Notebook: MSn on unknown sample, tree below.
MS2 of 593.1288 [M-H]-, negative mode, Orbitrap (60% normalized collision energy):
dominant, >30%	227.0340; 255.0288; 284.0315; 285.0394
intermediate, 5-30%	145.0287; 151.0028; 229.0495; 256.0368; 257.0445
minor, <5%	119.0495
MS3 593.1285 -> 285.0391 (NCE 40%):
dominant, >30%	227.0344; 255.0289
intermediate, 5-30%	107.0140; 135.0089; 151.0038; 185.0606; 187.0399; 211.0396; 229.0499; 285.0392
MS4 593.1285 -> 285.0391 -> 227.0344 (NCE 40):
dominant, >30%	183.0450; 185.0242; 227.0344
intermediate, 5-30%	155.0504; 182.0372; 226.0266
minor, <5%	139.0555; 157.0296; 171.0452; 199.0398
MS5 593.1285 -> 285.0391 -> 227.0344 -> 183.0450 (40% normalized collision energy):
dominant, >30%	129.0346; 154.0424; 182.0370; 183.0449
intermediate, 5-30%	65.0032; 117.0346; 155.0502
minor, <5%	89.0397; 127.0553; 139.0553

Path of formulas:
C30H25O13- -(C15H16O7)-> C15H9O6- -(C2H2O2)-> C13H7O4- -(CO2)-> C12H7O2-
Formula	C30H26O13
Np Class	Shikimates and Phenylpropanoids / Flavonoids / Flavonols
Smiles	O=C(C=Cc1ccc(O)cc1)OCC1OC(Oc2c(-c3ccc(O)cc3)oc3cc(O)cc(O)c3c2=O)C(O)C(O)C1O
Name	Tiliroside
